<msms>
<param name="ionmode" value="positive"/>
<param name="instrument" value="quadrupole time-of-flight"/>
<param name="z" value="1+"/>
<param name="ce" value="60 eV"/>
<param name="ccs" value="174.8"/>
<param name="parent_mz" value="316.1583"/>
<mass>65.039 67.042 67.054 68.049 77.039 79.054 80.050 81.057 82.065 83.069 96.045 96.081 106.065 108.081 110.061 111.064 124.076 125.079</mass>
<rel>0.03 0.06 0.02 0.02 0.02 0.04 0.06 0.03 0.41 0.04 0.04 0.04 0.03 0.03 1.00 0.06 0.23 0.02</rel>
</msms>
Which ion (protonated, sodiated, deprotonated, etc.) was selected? [M+H]+
Possible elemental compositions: C15H23ClFN3O (-1.1 ppm), C15H25NO4S (+1.9 ppm), C14H28Cl2FNO (-6.9 ppm); 31 CHNOPSFCl formulas within 10 ppm
Candidate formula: C15H25NO4S
For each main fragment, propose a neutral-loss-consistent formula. 124.076 C7H10NO+, 110.061 C6H8NO+, 82.065 C5H8N+
Translate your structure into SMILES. CCc1noc(C)c1CS(=O)(=O)CC1(O)CCC(C)CC1
